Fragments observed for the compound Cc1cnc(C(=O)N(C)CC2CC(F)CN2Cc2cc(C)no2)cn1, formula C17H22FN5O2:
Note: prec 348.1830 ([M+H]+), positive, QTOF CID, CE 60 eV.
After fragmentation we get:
```text
134.072 -> I=5
114.072 -> I=22
108.081 -> I=4
96.045 -> I=100
94.066 -> I=19
93.046 -> I=42
80.050 -> I=6
68.050 -> I=14
```
CCS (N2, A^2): 179.6
